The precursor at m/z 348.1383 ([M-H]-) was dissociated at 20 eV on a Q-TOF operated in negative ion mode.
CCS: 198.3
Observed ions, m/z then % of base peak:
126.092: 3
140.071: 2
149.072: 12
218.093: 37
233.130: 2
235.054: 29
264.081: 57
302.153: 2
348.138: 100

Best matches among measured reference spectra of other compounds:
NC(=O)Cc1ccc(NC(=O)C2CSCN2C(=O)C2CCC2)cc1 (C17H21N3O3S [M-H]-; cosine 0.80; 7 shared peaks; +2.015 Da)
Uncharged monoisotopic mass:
349.1460
Write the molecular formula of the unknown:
C17H23N3O3S
Fragment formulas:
264.081 C12H14N3O2S-, 235.054 C11H11N2O2S-, 218.093 C11H12N3O2-, 149.072 C8H9N2O-, 126.092 C7H12NO-
Which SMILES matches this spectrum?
CCC(C)C(=O)N1CSCC1C(=O)Nc1ccc(C(=O)NC)cc1
